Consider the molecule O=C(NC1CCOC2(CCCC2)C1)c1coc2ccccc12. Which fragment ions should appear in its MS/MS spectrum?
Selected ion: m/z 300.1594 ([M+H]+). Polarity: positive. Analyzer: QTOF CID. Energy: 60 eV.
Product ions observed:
- ABUNDANT, > 30 %: 89.0390 / 145.0286
- LESS ABUNDANT, 5–30 %: 77.0392 / 79.0545 / 91.0547 / 93.0704 / 95.0856 / 117.0338
